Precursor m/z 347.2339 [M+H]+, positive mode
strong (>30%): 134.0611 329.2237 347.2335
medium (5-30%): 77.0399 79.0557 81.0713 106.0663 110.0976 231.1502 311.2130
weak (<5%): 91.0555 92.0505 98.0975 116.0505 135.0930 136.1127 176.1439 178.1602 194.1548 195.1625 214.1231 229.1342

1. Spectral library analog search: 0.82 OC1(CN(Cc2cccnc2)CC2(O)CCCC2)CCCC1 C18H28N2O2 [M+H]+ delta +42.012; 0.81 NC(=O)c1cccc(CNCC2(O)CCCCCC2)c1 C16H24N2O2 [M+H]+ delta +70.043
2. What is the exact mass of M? 346.2256
3. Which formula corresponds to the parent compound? C20H30N2O3
4. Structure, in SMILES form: NC(=O)c1cccc(CN(CC2(O)CCCC2)CC2(O)CCCC2)c1
5. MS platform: Bruker timsTOF Pro 2
6. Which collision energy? stepped 20/40/60 eV
7. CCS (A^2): 184.0
